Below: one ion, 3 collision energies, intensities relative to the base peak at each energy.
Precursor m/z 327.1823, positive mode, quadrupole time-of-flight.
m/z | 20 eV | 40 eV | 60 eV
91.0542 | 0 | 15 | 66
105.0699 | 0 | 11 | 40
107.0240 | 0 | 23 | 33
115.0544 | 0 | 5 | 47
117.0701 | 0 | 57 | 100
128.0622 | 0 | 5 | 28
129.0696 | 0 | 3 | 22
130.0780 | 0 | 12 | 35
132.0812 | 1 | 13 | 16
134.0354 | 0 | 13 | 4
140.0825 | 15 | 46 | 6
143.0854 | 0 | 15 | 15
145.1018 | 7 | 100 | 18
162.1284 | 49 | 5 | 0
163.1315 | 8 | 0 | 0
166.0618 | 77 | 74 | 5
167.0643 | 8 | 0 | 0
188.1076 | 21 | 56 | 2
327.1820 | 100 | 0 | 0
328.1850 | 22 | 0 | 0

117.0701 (C9H9+) becomes the base peak at high energy, while 327.1820 (C18H23N4O2+) holds that role at low energy.
- What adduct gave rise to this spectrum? [M+H]+
- What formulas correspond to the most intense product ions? 188.1076 C12H14NO+, 166.0618 C7H8N3O2+, 162.1284 C11H16N+, 145.1018 C11H13+, 143.0854 C11H11+, 140.0825 C6H10N3O+, 134.0354 C6H4N3O+, 132.0812 C9H10N+
- Candidate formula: C18H22N4O2
- Suggested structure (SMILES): CCC1c2ccccc2CCN1C(=O)Nc1cc(COC)ncn1
- Any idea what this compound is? 1-ethyl-N-[6-(methoxymethyl)pyrimidin-4-yl]-1,2,3,4-tetrahydroisoquinoline-2-carboxamide
